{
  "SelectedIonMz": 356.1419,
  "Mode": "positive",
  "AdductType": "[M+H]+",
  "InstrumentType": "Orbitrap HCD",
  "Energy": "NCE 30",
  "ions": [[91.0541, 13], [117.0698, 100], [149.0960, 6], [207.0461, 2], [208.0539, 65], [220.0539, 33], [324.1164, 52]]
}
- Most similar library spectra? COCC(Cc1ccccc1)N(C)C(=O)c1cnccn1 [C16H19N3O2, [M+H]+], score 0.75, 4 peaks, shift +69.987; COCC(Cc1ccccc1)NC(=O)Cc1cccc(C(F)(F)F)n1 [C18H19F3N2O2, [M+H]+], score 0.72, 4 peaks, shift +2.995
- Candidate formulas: C18H23ClFNO3 (-1.2 ppm), C19H21N3O2S (-2.3 ppm), C19H18FN3O3 (+4.0 ppm); 38 CHNOPSFCl formulas within 5 ppm
- Formula: C19H21N3O2S
- Precursor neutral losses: CH4O (methanol) to 324.1164
- What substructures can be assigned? methoxy; thioether; benzene ring
- Please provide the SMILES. COc1ccc(-c2nc(SCC(Cc3ccccc3)OC)n[nH]2)cc1
